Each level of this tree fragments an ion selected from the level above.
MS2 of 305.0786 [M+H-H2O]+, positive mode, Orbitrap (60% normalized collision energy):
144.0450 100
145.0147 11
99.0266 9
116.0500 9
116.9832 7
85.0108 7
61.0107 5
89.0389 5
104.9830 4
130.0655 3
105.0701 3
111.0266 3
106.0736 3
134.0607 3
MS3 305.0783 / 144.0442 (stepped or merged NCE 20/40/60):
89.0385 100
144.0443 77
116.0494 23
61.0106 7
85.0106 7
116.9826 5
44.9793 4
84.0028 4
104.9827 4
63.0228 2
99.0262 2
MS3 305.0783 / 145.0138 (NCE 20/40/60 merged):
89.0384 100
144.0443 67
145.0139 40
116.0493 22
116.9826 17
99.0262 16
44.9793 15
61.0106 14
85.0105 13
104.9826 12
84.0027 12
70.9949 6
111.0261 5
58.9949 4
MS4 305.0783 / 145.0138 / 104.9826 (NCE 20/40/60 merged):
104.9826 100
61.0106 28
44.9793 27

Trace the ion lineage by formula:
C15H17N2OS2+, minus C6H11NS2 gives C9H6NO+
C15H17N2OS2+, minus C9H8N2O gives C6H9S2+, minus C3H4 gives C3H5S2+
Formula: C15H18N2O2S2
Smiles: O=C(NCC1(O)CSCCSC1)c1cc2ccccc2[nH]1
